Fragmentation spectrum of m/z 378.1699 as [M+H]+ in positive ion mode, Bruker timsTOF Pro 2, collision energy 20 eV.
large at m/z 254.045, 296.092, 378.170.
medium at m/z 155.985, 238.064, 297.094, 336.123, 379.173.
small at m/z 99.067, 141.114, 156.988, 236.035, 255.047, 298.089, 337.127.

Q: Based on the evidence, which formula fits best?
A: C18H24ClN5O2
Q: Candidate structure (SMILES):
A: C1(Oc2ncc(C(=O)NCc3nncn3C(C)C)cc2Cl)CCCCC1
Q: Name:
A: 5-chloro-6-(cyclohexyloxy)-N-{[4-(propan-2-yl)-4H-1,2,4-triazol-3-yl]methyl}pyridine-3-carboxamide
